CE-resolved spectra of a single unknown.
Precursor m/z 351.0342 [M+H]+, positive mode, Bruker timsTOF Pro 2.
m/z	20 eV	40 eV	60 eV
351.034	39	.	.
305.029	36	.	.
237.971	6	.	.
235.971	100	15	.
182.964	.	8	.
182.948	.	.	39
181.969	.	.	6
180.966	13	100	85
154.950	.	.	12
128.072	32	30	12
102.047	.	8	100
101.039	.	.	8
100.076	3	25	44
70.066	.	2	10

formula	C15H15BrN2O3
smiles	c1cccc(Br)c1-c1cnc(CN2CCCC2C(=O)O)o1
